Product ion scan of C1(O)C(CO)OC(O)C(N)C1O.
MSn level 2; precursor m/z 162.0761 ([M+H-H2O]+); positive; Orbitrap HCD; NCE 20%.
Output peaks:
- major [above 30% of base peak]: 72.044 [C3H6NO+] 60.044 [C2H6NO+] 84.044 [C4H6NO+]
- moderate [5-30%]: 162.076 [C6H12NO4+] 85.028 [C4H5O2+] 144.066 [C6H10NO3+] 44.049 [C2H6N+] 81.017 126.055 [C6H8NO2+] 98.060 [C5H8NO+] 56.049 [C3H6N+]
